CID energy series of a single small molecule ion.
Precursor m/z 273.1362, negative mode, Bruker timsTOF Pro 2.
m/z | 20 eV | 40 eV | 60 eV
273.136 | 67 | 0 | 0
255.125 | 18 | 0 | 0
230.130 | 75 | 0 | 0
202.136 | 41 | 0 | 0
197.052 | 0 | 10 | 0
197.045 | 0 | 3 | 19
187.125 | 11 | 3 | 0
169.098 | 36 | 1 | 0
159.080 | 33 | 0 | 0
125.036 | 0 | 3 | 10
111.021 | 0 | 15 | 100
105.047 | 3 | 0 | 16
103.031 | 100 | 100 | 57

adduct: [M-H]-
fragments: 255.125 C14H15N4O-; 230.130 C13H16N3O-; 202.136 C12H16N3-; 187.125 C12H15N2-; 169.098 C8H13N2O2-; 125.036 C5H5N2O2-; 105.047 C6H5N2-; 103.031 C6H3N2-
formula: C14H18N4O2
smiles: CCC(NC(=O)c1ccc(C#N)cn1)(C(N)=O)C(C)C
